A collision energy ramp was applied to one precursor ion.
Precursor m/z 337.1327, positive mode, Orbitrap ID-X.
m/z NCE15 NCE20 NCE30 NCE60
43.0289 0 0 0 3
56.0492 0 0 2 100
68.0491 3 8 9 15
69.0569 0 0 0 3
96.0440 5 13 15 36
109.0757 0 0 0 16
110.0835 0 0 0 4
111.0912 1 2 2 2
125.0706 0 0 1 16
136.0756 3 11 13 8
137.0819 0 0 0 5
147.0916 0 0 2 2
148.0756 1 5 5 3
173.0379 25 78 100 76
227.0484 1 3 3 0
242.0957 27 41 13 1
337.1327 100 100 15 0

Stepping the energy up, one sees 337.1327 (C15H21N4O3S+) lose its lead to 56.0492 (C3H6N+).
Adduct	[M+H]+
Fragments	242.0957 C10H16N3O2S+; 173.0379 C6H9N2O2S+; 136.0756 C8H10NO+; 109.0757 C6H9N2+; 96.0440 C5H6NO+; 68.0491 C4H6N+; 56.0492 C3H6N+
Formula	C15H20N4O3S
Smiles	Cc1nn(C)c(C)c1S(=O)(=O)N1CCC(Oc2ccccn2)C1
